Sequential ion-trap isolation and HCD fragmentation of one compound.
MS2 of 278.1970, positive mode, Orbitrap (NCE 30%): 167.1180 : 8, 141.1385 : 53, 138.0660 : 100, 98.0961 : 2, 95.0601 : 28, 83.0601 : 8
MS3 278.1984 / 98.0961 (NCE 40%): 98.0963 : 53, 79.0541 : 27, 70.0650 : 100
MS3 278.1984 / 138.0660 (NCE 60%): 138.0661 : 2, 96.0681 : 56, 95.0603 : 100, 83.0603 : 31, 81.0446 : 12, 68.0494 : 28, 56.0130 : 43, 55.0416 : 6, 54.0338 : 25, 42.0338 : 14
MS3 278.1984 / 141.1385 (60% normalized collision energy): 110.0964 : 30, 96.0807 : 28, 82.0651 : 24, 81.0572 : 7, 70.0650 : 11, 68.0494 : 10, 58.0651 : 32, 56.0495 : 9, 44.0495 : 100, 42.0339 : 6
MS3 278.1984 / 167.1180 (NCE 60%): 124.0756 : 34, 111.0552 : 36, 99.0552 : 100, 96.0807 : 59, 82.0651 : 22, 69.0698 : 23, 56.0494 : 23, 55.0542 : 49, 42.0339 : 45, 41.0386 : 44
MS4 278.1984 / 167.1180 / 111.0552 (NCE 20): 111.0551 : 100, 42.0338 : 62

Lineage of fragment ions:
C14H24N5O+, minus C8H12N4O gives C6H12N+
C14H24N5O+, minus C8H16N2 gives C6H8N3O+
C14H24N5O+, minus C6H7N3O gives C8H17N2+
C14H24N5O+, minus C5H9N3 gives C9H15N2O+, minus C4H8 gives C5H7N2O+
adduct	[M+H]+
formula	C14H23N5O
smiles	CN1CC2CCCN(C(=O)NCc3cncn3C)C2C1
name	(4aS,7aS)-6-methyl-N-[(1-methyl-1H-imidazol-5-yl)methyl]-octahydro-1H-pyrrolo[3,4-b]pyridine-1-carboxamide
